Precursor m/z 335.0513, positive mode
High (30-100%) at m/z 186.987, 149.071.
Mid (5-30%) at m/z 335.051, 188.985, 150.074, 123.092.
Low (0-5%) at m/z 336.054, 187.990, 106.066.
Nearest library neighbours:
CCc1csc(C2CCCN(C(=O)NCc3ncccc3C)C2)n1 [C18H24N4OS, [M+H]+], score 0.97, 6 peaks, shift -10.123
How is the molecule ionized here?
[M+H]+
State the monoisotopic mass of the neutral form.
334.0429
Candidate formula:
C14H15BrN4O
Unsaturation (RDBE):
9
Translate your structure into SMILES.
Cc1cncc(CNC(=O)Nc2ccc(Br)c(C)n2)c1
Name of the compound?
1-(5-bromo-6-methylpyridin-2-yl)-3-[(5-methylpyridin-3-yl)methyl]urea
Instrument:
Bruker timsTOF Pro 2
CE:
20 eV
Collision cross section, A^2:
176.9
